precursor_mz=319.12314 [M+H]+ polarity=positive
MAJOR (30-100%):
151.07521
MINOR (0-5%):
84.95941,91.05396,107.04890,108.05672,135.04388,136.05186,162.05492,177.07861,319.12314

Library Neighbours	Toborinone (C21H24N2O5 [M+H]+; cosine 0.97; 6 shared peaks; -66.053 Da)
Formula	C15H18N4O2S
Precursor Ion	C15H19N4O2S+
Smiles	COc1cc(Cc2nn3c(C(C)C)nnc3s2)ccc1OC
Name	6-(3,4-dimethoxybenzyl)-3-isopropyl[1,2,4]triazolo[3,4-b][1,3,4]thiadiazole
Instrument	Orbitrap ID-X
Collision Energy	NCE 45
